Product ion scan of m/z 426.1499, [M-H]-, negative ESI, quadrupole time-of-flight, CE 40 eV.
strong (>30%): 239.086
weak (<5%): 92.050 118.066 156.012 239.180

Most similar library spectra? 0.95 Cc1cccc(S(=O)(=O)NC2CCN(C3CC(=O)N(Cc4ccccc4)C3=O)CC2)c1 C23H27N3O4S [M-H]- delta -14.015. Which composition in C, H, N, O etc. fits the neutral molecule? C22H25N3O4S. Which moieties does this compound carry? imide, tertiary amine, sulfonamide, benzene ring, piperidine. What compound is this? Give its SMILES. O=C1CC(N2CCC(NS(=O)(=O)c3ccccc3)CC2)C(=O)N1Cc1ccccc1. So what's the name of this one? N-[1-(1-benzyl-2,5-dioxopyrrolidin-3-yl)piperidin-4-yl]benzenesulfonamide.
